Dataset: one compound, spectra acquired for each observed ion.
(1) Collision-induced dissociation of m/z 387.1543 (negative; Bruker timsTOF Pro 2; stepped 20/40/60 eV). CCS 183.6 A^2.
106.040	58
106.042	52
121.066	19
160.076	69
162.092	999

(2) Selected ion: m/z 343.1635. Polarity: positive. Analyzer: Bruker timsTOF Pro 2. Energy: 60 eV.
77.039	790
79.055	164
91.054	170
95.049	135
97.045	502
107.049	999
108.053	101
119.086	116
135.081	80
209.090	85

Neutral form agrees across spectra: 342.1561 from 387.1543 as [M+HCOO]-, 342.1562 from 343.1635 as [M+H]+.
What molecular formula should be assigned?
C17H21F3N2O2
Q: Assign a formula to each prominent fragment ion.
from the [M+H]+ precursor, 107.049 C7H7O+; 97.045 C6H6F+; 91.054 C7H7+; 79.055 C6H7+; 77.039 C6H5+
Structure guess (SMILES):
CC1COc2ccccc2CN1C(=O)NCC1(C(F)(F)F)CCC1
